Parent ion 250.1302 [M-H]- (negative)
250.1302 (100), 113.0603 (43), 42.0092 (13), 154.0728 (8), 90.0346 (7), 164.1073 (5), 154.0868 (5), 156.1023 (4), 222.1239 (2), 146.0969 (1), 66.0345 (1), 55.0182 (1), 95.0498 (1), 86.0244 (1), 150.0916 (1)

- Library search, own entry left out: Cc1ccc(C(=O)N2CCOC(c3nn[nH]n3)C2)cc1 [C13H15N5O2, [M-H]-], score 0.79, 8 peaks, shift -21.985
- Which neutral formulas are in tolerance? C11H25NOS2 (-1.1 ppm), C10H21NO6 (+2.3 ppm), C11H17N5O2 (-3.0 ppm); 4 CHNOPSFCl formulas within 5 ppm
- Formula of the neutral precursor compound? C11H17N5O2
- 2D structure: CC1(C)CC1C(=O)N1CCOC(c2nn[nH]n2)C1
- Which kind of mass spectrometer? Orbitrap ID-X, MSn scans merged into one pseudo-MS2
- Which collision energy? stepped or merged NCE 20/30/40/60
